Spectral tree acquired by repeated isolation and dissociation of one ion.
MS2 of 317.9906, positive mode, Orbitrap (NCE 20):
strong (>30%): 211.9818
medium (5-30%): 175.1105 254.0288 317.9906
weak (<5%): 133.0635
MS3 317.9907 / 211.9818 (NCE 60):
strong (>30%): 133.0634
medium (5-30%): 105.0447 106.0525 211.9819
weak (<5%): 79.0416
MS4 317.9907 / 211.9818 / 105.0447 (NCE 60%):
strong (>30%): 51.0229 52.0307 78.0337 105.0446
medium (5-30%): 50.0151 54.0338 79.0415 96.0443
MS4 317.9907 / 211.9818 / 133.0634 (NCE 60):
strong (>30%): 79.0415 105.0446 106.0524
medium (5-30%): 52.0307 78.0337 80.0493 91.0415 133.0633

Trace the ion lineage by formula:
C10H13BrN3O2S+, minus C3H6O2S gives C7H7BrN3+, minus Br gives C7H7N3+
Name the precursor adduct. [M+H]+. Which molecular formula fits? C10H12BrN3O2S. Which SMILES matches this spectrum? CC(C)S(=O)(=O)n1c(N)nc2ccc(Br)cc21.
